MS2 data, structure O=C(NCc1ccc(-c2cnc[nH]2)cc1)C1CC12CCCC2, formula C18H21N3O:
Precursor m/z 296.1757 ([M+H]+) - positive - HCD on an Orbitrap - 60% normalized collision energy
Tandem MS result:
55.0176 (2.0) <C3H3O+>
93.0696 (2.0) <C7H9+>
103.0540 (5.5) <C8H7+>
130.0650 (21.9) <C9H8N+>
145.0759 (5.8) <C9H9N2+>
157.0760 (100.0) <C10H9N2+>
158.0838 (14.3) <C10H10N2+>
